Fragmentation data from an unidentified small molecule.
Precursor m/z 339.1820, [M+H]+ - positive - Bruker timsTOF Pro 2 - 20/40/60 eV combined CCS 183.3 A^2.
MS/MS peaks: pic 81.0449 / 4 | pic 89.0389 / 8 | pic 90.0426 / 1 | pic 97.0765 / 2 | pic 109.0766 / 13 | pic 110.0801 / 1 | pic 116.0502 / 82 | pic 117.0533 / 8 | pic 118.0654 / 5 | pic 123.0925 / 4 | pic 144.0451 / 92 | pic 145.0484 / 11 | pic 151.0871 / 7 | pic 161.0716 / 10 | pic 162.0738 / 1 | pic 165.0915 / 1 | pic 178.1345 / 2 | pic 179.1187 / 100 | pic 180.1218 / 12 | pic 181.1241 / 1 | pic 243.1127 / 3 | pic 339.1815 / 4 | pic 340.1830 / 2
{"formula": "C19H22N4O2", "smiles": "CCn1cc(C2OCCCC2NC(=O)c2cccc3[nH]ccc23)cn1"}
